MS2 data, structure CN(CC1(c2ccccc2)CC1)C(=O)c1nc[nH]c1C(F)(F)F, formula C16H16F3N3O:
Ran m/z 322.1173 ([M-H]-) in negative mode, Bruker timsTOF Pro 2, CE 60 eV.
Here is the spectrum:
strong (>30%): 134.009 106.999 138.010 133.001 135.018
medium (5-30%): 148.025 104.025 88.004 132.020 152.026 151.019 128.019
weak (<5%): 115.011 95.005 162.004 136.052
